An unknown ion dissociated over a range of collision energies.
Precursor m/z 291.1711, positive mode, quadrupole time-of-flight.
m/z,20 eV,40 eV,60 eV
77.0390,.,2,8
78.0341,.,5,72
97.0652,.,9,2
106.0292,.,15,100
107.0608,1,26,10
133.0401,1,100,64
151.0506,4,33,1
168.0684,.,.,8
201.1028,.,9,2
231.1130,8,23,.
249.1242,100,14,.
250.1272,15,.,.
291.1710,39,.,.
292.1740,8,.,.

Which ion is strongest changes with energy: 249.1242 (C13H17N2O3+) at the low end, 106.0292 (C6H4NO+) at the high end.
ADDUCT	[M+H]+
FRAGMENTS	249.1242 C13H17N2O3+, 231.1130 C13H15N2O2+, 151.0506 C7H7N2O2+, 133.0401 C7H5N2O+, 107.0608 C6H7N2+, 106.0292 C6H4NO+, 78.0341 C5H4N+
FORMULA	C16H22N2O3
SMILES	C(C)(C)OC(=O)c1cccnc1N1CCC2(CCOC2)C1
NAME	propan-2-yl 2-{2-oxa-7-azaspiro[4.4]nonan-7-yl}pyridine-3-carboxylate
